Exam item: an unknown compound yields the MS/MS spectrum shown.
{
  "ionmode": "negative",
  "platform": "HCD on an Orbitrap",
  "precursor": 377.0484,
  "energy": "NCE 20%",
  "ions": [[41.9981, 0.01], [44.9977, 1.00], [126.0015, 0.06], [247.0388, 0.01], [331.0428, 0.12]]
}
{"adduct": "[M+HCOO]-", "formula": "C15H13ClN4OS", "smiles": "c1ccc(Cn2cc(CNC(=O)c3cccs3)nn2)c(Cl)c1"}
